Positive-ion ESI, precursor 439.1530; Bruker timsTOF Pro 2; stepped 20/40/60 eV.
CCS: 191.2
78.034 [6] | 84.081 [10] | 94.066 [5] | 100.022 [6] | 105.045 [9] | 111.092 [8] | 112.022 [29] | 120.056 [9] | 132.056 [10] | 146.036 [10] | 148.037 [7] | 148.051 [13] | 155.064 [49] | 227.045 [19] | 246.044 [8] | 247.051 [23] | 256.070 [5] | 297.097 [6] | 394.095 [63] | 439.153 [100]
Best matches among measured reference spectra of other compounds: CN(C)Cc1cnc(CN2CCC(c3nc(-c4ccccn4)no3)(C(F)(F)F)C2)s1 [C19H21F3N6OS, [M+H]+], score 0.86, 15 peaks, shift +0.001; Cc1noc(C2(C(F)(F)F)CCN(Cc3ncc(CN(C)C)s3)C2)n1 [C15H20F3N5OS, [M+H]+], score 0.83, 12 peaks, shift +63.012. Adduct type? [M+H]+. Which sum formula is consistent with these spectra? C19H21F3N6OS. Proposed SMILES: CN(C)Cc1cnc(CN2CCC(c3nc(-c4cccnc4)no3)(C(F)(F)F)C2)s1.
